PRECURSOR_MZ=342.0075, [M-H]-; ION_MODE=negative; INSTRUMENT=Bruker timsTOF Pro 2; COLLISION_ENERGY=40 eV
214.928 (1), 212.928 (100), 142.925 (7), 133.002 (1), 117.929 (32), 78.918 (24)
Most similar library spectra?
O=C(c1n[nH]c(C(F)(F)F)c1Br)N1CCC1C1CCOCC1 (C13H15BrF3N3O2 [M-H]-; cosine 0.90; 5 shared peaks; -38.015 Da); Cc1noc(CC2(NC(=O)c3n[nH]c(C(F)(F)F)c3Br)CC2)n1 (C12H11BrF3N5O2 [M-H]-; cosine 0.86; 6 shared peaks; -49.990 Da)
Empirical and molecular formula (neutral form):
C10H13BrF3N3O2
Key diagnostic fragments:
78.918 = bromide
Structure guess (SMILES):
CCC(O)C(C)NC(=O)c1n[nH]c(C(F)(F)F)c1Br
Name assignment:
4-bromo-N-(3-hydroxypentan-2-yl)-5-(trifluoromethyl)-1H-pyrazole-3-carboxamide
